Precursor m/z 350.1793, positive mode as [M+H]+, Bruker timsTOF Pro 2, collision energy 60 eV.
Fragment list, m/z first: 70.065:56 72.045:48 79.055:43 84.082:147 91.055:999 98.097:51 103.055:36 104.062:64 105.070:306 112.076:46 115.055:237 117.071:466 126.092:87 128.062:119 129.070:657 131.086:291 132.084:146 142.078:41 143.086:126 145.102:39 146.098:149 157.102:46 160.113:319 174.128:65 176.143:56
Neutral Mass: 349.1712
Precursor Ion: C19H28NO3S+
Diagnostic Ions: 91.055 = benzyl/tropylium
Formula: C19H27NO3S
Smiles: C1CC(c2ccccc2)CCN(C(=O)CS(=O)(=O)C2CCCC2)C1
